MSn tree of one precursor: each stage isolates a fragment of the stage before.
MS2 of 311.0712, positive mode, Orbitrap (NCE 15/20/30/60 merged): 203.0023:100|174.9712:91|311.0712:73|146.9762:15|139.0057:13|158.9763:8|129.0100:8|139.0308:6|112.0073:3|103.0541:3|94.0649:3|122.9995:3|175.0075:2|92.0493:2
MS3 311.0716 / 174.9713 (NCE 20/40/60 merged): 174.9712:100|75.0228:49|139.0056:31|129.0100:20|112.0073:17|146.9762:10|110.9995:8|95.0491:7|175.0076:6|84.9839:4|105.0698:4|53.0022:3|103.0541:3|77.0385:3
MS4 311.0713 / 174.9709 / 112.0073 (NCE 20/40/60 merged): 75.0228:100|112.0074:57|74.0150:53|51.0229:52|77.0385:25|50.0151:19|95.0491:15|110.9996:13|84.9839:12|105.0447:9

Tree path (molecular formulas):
C15H17Cl2N2O+, minus C8H12N2 gives C7H5Cl2O+
Selected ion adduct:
[M+H]+
Elemental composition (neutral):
C15H16Cl2N2O
What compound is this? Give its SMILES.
CCOc1c(Cl)cc(Cl)cc1CNCc1cccnc1
Record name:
N-(3,5-dichloro-2-ethoxybenzyl)-N-(3-pyridinylmethyl)amine
